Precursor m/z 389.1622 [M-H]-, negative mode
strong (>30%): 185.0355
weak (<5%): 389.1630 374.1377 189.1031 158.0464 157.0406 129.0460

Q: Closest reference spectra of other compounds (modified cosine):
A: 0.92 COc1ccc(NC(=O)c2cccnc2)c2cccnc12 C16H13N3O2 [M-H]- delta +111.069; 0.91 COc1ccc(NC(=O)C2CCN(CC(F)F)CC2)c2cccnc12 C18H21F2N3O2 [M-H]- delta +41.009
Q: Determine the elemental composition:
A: C22H22N4O3
Q: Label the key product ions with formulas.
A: 185.0355 C10H5N2O2-; 157.0406 C9H5N2O-; 129.0460 C8H5N2-
Q: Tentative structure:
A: COc1ccc(NC(=O)C2CCCCN2C(=O)c2cccnc2)c2cccnc12
Q: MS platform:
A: Bruker timsTOF Pro 2
Q: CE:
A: 40 eV
Q: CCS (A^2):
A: 197.5
